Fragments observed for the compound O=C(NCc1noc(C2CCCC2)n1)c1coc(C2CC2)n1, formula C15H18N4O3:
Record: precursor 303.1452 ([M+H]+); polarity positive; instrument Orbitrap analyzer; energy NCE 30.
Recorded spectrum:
69.0698 147 C5H9+
136.0394 29 C7H6NO2+
153.0659 22 C7H9N2O2+
154.0497 999
165.0659 344 C8H9N2O2+
169.0973 42
189.0771 63 C9H9N4O+
207.0877 120 C9H11N4O2+
285.1346 73 C15H17N4O2+
303.1452 23 C15H19N4O3+
